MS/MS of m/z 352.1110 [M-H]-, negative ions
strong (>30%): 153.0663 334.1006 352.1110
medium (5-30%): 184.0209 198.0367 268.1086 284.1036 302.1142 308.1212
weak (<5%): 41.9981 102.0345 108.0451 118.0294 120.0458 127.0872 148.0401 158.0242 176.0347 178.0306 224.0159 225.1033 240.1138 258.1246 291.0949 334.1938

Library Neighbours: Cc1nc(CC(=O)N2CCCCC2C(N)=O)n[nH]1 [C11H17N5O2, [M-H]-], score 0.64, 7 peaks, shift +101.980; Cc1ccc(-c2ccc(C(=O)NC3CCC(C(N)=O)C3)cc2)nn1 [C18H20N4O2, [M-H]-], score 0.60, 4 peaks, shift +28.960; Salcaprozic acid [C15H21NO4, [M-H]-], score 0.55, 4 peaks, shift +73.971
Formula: C16H17F2N3O4
Fragments: 334.1006 C16H14F2N3O3-; 284.1036 C15H14N3O3-; 268.1086 C15H14N3O2-; 198.0367 C9H6F2NO2-; 153.0663 C7H9N2O2-
Neutral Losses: H2O (water) to 334.1006
Rdbe: 9
Smiles: NC(=O)C1(NC(=O)CN2C(=O)C(F)(F)Oc3ccccc32)CCCC1
Instrument: Orbitrap ID-X
Collision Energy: NCE 20
